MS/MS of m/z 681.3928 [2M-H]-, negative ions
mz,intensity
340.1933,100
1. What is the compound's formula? C21H27NO3
2. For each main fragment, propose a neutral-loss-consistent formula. 340.1933 C21H26NO3-
3. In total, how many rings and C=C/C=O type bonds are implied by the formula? 9
4. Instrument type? Bruker timsTOF Pro 2
5. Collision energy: 40 eV
6. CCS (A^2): 256.8
